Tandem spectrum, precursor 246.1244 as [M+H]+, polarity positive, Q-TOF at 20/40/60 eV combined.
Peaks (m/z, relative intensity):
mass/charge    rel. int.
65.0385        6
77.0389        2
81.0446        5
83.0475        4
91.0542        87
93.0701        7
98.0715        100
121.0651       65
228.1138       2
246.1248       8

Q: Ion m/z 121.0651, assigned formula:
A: C8H9O+
Q: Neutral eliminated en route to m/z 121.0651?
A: C5H7N3O
Q: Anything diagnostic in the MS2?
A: 91.0542 = benzyl/tropylium; 77.0389 = phenyl
Q: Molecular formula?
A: C13H15N3O2
Q: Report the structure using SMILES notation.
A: COc1ccccc1CC(=O)Nc1ccn(C)n1
